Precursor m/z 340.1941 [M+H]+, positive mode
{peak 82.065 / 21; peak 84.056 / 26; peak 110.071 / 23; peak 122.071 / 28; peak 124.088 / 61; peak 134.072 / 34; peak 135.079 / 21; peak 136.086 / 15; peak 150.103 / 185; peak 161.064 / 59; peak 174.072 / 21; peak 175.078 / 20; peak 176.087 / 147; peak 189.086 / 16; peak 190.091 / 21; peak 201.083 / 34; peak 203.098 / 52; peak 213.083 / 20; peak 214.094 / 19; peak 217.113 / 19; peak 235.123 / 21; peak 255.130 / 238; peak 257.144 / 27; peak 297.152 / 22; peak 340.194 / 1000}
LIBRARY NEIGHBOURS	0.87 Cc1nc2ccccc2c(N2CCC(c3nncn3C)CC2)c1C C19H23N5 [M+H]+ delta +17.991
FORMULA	C19H22FN5
FRAGMENTS	255.130 C16H16FN2+, 203.098 C12H12FN2+, 201.083 C12H10FN2+, 176.087 C11H11FN+, 161.064 C10H8FN+, 150.103 C8H12N3+, 134.072 C7H8N3+, 124.088 C6H10N3+
SMILES	C1CN(c2c(C)c(C)nc3ccc(F)cc23)CCC1c1nncn1C
INSTRUMENT	Bruker timsTOF Pro 2
COLLISION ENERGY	20/40/60 eV combined
CCS	181.4
